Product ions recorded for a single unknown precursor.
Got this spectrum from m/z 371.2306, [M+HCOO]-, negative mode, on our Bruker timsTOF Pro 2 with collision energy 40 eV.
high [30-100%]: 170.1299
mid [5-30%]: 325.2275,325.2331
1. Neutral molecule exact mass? 326.2318
2. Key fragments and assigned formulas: 325.2275 C16H29N4O3-; 170.1299 C8H16N3O-
3. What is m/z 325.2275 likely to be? C16H29N4O3-
4. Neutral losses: CH2O2 (formic acid from the adduct) to 325.2275
5. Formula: C16H30N4O3
6. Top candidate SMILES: CNC(=O)CN1CCC(NC(=O)NC2CCOC(C)(C)C2)CC1
